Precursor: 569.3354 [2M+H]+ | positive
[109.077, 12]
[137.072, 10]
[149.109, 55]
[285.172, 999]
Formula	C16H20N4O
Smiles	c1ccncc1CN(C(=O)Cc1c(C)n[nH]c1C)C1CC1
Instrument	Bruker timsTOF Pro 2
Collision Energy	stepped 20/40/60 eV
Ccs	231.2
